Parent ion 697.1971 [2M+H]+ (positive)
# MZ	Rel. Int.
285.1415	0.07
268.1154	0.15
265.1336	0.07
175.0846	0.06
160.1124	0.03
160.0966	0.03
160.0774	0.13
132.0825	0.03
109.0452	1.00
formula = C17H17FN2O3S
fragments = 175.0846 C10H11N2O+; 109.0452 C7H6F+
diagnostic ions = 109.0452 = fluorobenzyl
smiles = N(CCN1C(=O)Cc2ccccc21)S(=O)(=O)Cc1ccc(F)cc1
instrument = Bruker timsTOF Pro 2
collision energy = 60 eV
ccs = 236.8
